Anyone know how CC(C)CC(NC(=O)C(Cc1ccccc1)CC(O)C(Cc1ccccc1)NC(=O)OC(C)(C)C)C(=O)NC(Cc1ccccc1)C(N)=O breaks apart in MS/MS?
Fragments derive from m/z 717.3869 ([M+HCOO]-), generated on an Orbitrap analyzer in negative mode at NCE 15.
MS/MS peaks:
```text
553.316 20
597.307 100 <C35H41N4O5->
671.380 5 <C39H51N4O6->
```
